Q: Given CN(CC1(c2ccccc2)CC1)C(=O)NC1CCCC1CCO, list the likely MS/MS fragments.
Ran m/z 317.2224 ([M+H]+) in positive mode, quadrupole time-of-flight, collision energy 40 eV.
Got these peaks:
m/z | rel_int
---: | ---:
91.054 | 52
95.086 | 9
103.055 | 33
116.063 | 7
129.070 | 16
131.086 | 100
133.089 | 22
159.068 | 9
160.076 | 11
160.113 | 14
162.128 | 45
188.108 | 36
Collision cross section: 172.5
